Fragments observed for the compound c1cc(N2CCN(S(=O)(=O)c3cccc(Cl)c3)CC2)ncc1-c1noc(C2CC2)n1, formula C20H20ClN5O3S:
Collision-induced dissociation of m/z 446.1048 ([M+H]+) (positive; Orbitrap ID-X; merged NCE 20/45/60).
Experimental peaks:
strong (>30%): 203.0925 [C10H11N4O+] 446.1041 [C20H21ClN5O3S+]
medium (5-30%): 69.0332 135.0424 188.0816 [C10H10N3O+] 202.0847 215.0926 [C11H11N4O+] 216.1004 229.1083 [C12H13N4O+] 241.1083 [C13H13N4O+]
weak (<5%): 68.0492 [C4H6N+] 134.0583 [C6H6N4+] 136.0502 227.0927 [C12H11N4O+] 378.0781 [C16H17ClN5O2S+]
